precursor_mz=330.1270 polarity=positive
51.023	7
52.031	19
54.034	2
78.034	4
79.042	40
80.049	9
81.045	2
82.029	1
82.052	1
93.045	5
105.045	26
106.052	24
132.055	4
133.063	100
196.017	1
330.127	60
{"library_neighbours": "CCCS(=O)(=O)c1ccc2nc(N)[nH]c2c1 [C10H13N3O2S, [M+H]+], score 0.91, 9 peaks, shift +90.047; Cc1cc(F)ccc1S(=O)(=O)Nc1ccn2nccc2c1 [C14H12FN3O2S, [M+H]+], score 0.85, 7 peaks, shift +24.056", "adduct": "[M+H]+", "formula": "C17H19N3O2S", "fragments": "133.063 C7H7N3+, 132.055 C7H6N3+", "groups": "sulfonamide, benzene ring, pyridine, pyrazole", "smiles": "c12ccnn1ccc(NS(=O)(=O)c1c(C)c(C)cc(C)c1C)c2", "instrument": "Orbitrap ID-X, MSn scans merged into one pseudo-MS2", "collision_energy": "NCE 20/40/45/60 merged"}
